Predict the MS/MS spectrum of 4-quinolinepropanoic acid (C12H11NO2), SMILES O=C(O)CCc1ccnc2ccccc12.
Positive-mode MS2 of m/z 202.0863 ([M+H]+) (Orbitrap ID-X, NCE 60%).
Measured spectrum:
{"msms": [[156.0807,18,"C11H10N+"],[155.0730,3,"C11H9N+"],[154.0651,3,"C11H8N+"],[143.0728,100,"C10H9N+"],[142.0651,6,"C10H8N+"],[117.0571,2],[116.0619,2],[115.0540,3]]}
